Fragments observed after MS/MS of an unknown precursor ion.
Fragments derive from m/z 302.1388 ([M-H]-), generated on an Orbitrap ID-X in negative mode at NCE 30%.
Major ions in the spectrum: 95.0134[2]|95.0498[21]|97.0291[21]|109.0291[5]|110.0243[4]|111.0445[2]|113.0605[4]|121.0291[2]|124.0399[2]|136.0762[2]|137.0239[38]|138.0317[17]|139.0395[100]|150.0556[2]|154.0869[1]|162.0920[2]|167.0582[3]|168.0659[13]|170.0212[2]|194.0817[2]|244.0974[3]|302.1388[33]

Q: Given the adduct [M-H]-, what is the neutral mass? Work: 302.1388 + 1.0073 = 303.1461 Da.
Accurate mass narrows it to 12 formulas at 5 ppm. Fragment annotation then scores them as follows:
C11H22N5O3P +0.2 ppm, 99%
C10H18FN7O3 +1.8 ppm, 98%
C17H21NO4 -3.2 ppm, 99%
Candidate C17H21NO4 preferred (-3.2 ppm, RDBE 8); candidates such as C11H22N5O3P achieve the same coverage only with more heteroatom kinds.
Diagnostic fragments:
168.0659 C8H10NO3-, loss of C9H10O
139.0395 C7H7O3-, loss of C10H13NO
138.0317 C7H6O3-, loss of C10H14NO
137.0239 C7H5O3-, loss of C10H15NO
95.0498 C6H7O-, loss of C11H13NO3
The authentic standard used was fenoterol, C17H21NO4, SMILES CC(Cc1ccc(O)cc1)NCC(O)c1cc(O)cc(O)c1.
Class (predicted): Benzene and substituted derivatives / Phenethylamines
